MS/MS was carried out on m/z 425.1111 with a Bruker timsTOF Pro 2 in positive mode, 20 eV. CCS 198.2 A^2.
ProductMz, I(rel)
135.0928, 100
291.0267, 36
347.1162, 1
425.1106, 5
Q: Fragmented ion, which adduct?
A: [M+H]+
Q: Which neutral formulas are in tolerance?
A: C15H25ClF4N2OS2 (+1.2 ppm), C18H16ClF3N6O (+2.8 ppm), C20H22ClF5S (-3.0 ppm), C12H19Cl2FN10O2 (-3.6 ppm), C13H13FN10O6 (+8.2 ppm); 265 CHNOPSFCl formulas within 10 ppm
Q: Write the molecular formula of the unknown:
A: C18H16ClF3N6O
Q: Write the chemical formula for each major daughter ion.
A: 291.0267 C10H7ClF3N4O+
Q: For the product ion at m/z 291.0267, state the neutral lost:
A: C8H10N2
Q: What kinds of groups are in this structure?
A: pyridine, pyrazole, trifluoromethyl, aryl chloride
Q: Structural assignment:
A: Cn1ncc2c1CCCC2Nc1cnn(-c2ccc(C(F)(F)F)cn2)c(=O)c1Cl
